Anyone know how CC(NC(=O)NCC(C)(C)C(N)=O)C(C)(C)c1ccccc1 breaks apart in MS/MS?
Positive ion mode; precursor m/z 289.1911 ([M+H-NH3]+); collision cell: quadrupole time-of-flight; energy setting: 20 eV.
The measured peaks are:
large (30-100%):
289.1915, 143.0821, 100.0759
medium (5-30%):
261.1963, 147.1174, 115.0870, 105.0702, 91.0543, 72.0809
small (0-5%):
126.0553
CCS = 166.0
